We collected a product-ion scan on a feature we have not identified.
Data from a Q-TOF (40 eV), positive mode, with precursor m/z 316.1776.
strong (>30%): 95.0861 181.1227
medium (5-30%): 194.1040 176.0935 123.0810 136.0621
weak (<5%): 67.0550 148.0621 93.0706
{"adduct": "[M+H]+", "formula": "C16H21N5O2", "smiles": "C12CCC(C1)CC2C(=O)OCCCn1cnc2c(N)ncnc21", "name": "3-(6-amino-9H-purin-9-yl)propyl bicyclo[2.2.1]heptane-2-carboxylate"}
